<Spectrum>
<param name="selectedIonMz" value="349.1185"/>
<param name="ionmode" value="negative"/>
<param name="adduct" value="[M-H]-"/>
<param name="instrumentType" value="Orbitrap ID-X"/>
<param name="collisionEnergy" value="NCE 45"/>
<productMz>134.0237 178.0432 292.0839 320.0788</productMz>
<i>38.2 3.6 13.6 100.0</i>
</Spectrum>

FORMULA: C20H18N2O4
SMILES: c12c(C)cccc1Cc1c(nc(-c3cccc(OCC)c3O)[nH]c1=O)O2
